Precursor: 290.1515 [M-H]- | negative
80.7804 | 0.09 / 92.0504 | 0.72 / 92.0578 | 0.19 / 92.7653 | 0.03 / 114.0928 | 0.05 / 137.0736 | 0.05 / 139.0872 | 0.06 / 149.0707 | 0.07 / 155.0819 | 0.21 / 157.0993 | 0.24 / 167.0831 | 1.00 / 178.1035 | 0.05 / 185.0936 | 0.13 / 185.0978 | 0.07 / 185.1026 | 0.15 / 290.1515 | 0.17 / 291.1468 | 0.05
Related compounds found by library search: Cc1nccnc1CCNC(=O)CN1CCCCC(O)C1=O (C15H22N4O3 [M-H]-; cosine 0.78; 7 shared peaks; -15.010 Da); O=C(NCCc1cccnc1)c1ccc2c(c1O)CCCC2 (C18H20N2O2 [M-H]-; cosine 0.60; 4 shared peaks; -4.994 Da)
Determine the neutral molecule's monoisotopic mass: 291.1583
Molecular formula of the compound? C15H21N3O3
What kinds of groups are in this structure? amide, lactam, alcohol, pyridine
What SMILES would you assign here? O=C(CN1CCCCC(O)C1=O)NCCc1ccncc1
Which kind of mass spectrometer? Bruker timsTOF Pro 2
Energy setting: stepped 20/40/60 eV
Collision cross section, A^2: 171.7
